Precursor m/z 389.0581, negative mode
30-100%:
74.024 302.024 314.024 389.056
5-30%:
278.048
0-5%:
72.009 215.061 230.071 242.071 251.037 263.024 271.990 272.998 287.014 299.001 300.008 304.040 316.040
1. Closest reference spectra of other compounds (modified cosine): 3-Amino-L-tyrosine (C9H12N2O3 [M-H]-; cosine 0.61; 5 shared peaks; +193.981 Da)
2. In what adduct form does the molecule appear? [M-H]-
3. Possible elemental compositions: C11H21Cl2F4N2O2P (0.0 ppm), C18H16Cl2N4O2 (+0.9 ppm), C11H17F2N2O9P (+3.6 ppm), C11H13Cl2FN10O (+4.8 ppm); 109 CHNOPSFCl formulas within 5 ppm
4. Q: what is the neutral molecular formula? C18H16Cl2N4O2
5. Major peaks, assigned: 316.040 C16H12Cl2N3-, 314.024 C16H10Cl2N3-, 302.024 C15H10Cl2N3-, 278.048 C16H9ClN3-, 74.024 C2H4NO2-
6. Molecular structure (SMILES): Nc1ccc(-c2cc(Cl)c(Cl)c3[nH]c4c(c23)CN(C(=O)CO)CC4)cn1
7. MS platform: Orbitrap ID-X, MSn scans merged into one pseudo-MS2
8. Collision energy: NCE 20/30/40/60 merged
